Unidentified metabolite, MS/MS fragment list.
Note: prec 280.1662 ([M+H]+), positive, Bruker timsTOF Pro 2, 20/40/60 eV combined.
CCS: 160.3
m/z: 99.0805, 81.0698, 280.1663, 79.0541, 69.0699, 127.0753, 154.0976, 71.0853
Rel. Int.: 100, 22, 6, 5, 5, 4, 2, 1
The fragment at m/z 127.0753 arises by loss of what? C7H11N3O
Top-ranked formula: C14H21N3O3
How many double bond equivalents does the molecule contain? 6
Structure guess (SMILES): o1nc(CN(C)C(=O)C2(C)CCOCC2)nc1C1CC1
Structure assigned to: N-[(5-cyclopropyl-1,2,4-oxadiazol-3-yl)methyl]-N,4-dimethyloxane-4-carboxamide
